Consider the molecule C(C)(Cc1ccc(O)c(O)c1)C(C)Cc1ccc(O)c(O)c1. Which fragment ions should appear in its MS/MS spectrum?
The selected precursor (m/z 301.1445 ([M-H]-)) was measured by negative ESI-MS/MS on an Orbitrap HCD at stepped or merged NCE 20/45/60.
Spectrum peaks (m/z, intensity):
108.021:7[C6H4O2-] 109.029:7[C6H5O2-] 122.037:47[C7H6O2-] 123.045:5[C7H7O2-] 135.045:2[C8H7O2-] 273.149:2[C17H21O3-] 301.143:100[C18H21O4-]
